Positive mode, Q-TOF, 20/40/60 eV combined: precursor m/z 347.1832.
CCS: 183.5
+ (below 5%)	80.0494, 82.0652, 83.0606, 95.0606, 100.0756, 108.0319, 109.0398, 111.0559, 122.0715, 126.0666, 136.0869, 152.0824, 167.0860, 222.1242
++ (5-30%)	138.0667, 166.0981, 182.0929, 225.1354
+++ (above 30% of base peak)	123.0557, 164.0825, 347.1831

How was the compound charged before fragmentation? [M+H]+
Elemental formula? C16H22N6O3
Groups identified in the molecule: amide, aniline nitrogen, morpholine, pyrazole
What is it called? 3-({[4-(3-ethyl-1H-pyrazole-5-carbonyl)morpholin-2-yl]methyl}amino)-1-methyl-1,2-dihydropyrazin-2-one
Molecular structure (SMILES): CCc1cc(C(=O)N2CCOC(CNc3nccn(C)c3=O)C2)[nH]n1
